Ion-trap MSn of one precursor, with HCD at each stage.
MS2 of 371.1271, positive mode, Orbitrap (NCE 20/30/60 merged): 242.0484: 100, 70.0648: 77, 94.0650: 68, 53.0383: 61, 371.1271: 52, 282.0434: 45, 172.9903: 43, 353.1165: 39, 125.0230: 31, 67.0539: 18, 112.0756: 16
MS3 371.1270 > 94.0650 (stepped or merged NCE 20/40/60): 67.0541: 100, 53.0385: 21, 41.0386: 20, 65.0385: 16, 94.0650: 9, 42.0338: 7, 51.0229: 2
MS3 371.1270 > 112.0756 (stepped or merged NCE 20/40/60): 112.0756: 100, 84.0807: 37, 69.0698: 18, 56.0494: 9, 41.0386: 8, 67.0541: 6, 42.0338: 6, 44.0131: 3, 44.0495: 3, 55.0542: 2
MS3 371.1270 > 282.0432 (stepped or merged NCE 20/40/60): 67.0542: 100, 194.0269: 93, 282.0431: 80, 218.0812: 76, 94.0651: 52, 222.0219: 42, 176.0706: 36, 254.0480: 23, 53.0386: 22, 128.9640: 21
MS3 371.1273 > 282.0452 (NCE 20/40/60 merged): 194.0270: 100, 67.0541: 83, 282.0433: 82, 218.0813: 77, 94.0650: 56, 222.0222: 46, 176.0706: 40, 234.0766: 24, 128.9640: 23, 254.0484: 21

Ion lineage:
C16H23N2O6S+ -(C10H15NO6S)-> C6H8N+
C16H23N2O6S+ -(C10H13NO5S)-> C6H10NO+
C16H23N2O6S+ -(C4H11NO)-> C12H12NO5S+
ADDUCT	[M+H]+
FORMULA	C16H22N2O6S
SMILES	Cc1oc(C(=O)N2CCCC(C(=O)O)C2)cc1S(=O)(=O)N1CCCC1
